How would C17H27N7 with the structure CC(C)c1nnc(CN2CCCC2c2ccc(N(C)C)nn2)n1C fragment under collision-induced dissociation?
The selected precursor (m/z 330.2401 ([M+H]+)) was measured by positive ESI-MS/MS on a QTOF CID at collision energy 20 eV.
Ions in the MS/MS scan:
strong (>30%): 205.145 [C11H17N4+] 330.241 [C17H28N7+]
medium (5-30%): 164.119 [C9H14N3+] 167.130 [C8H15N4+] 176.119 [C10H14N3+]
weak (<5%): 155.130 [C7H15N4+] 177.117
